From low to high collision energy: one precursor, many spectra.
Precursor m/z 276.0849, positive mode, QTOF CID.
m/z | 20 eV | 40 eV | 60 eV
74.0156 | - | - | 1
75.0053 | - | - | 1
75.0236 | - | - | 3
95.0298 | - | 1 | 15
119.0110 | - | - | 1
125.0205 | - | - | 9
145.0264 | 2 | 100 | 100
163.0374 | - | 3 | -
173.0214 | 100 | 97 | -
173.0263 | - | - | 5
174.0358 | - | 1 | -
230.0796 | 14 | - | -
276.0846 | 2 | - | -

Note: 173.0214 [C8H4F3O+] is the top peak at low CE, replaced by 145.0264 [C7H4F3+] once the energy is high.
How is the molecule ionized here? [M+H]+
Q: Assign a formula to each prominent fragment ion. 230.0796 C11H11F3NO+; 173.0214 C8H4F3O+; 145.0264 C7H4F3+
Proposed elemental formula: C12H12F3NO3
Deduced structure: CN(C(=O)c1ccc(C(F)(F)F)cc1)C(C)C(=O)O
Known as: 2-{N-methyl-1-[4-(trifluoromethyl)phenyl]formamido}propanoic acid
